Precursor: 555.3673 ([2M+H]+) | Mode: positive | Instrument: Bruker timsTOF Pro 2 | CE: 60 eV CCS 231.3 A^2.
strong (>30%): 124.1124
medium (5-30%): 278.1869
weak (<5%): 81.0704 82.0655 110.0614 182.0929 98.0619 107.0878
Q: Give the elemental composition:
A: C15H23N3O2
Q: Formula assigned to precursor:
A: C30H47N6O4+
Q: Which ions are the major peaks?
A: 278.1869 C15H24N3O2+, 124.1124 C8H14N+
Q: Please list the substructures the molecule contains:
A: amide; secondary amine; pyrrolidine
Q: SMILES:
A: C1C(C(=O)NCc2cc(CC)no2)NC2CCCCC12
